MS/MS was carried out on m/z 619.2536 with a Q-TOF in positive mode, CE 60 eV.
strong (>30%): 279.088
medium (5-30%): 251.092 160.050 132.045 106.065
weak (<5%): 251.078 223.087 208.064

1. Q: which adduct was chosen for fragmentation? [2M+H]+
2. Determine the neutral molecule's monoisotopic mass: 309.1226
3. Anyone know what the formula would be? C16H15N5O2
4. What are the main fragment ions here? 279.088 C15H11N4O2+; 251.092 C14H11N4O+; 132.045 C8H6NO+
5. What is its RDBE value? 12
6. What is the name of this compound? 1-methyl-N-[3-(methylcarbamoyl)phenyl]-1H-1,2,3-benzotriazole-5-carboxamide
7. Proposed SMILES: CNC(=O)c1cccc(NC(=O)c2ccc3c(c2)nnn3C)c1
